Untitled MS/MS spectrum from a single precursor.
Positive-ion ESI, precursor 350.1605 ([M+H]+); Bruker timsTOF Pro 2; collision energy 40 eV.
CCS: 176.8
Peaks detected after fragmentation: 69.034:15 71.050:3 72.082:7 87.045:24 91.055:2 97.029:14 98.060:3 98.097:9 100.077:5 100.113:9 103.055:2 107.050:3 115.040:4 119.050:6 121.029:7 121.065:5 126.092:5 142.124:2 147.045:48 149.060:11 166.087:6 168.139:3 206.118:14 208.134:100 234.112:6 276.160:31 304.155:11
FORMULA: C18H23NO6
SMILES: C1(CN(CCC)C(=O)C2CCC(C(=O)O)O2)COc2ccccc2O1
